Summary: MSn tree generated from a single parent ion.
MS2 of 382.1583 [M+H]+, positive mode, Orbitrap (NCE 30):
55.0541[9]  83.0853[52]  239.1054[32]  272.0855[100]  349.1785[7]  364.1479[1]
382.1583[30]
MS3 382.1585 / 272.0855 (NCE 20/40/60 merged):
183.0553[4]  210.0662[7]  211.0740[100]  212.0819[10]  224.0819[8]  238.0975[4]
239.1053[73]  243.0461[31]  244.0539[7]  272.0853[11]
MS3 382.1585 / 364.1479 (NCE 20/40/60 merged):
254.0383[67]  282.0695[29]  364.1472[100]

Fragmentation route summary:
C21H24N3O2S+, minus C7H10O gives C14H14N3OS+
C21H24N3O2S+, minus H2O gives C21H22N3OS+
Question: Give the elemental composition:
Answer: C21H23N3O2S
Question: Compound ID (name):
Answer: N-(6-ETHYL-5-OXO-5,6-DIHYDROPYRIDO[2,3-B][1,5]BENZOTHIAZEPIN-9-YL)CYCLOHEXANECARBOXAMIDE
Question: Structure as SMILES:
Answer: CCN1C(=O)c2cccnc2Sc2cc(NC(=O)C3CCCCC3)ccc21
